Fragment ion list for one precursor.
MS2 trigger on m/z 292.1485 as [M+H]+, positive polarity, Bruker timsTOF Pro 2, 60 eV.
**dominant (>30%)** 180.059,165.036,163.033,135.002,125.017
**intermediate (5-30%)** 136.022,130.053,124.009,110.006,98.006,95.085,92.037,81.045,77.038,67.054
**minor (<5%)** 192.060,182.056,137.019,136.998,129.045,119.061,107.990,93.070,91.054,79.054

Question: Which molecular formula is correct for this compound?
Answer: C15H21N3OS
Question: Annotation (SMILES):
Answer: C(C)c1nc(NCC2(CO)CCCC2)c2ccsc2n1
